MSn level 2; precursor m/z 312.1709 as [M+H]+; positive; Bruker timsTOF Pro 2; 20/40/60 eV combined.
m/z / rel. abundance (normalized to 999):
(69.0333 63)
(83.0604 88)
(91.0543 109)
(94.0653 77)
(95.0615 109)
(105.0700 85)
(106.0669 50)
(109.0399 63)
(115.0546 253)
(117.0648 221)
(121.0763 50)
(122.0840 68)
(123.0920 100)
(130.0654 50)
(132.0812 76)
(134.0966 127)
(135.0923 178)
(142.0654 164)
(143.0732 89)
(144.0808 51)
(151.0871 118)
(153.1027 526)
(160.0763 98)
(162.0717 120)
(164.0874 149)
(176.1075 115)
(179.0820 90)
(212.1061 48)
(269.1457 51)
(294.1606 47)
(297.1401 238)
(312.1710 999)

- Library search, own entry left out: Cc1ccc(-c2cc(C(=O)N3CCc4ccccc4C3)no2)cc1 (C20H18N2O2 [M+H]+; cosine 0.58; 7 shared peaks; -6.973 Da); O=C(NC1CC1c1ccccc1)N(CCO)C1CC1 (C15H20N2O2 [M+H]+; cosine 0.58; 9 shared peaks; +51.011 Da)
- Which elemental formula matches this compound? C18H21N3O2
- Can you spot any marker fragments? 91.0543 = benzyl/tropylium
- Title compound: (2R,3R)-N-({bicyclo[4.2.0]octa-1,3,5-trien-7-yl}methyl)-2-(1-methyl-1H-pyrazol-5-yl)oxolane-3-carboxamide
- Putative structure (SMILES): Cn1nccc1C1OCCC1C(=O)NCC1Cc2ccccc21
